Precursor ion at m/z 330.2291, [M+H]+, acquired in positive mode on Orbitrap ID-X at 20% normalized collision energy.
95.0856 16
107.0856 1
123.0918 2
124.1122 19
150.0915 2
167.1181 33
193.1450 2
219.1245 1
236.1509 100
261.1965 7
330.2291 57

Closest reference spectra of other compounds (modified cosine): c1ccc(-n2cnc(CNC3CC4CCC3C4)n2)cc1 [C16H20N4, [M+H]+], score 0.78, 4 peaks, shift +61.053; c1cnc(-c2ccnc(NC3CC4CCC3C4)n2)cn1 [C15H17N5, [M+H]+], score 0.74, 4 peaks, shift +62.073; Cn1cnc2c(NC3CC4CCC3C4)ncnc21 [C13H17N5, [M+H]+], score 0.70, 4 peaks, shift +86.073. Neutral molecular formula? C18H27N5O. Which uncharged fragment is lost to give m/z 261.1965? C2H3N3. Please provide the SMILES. O=C(NC1CCCC12CC2)N1CC(Cn2cnnc2)C2(CCC2)C1.
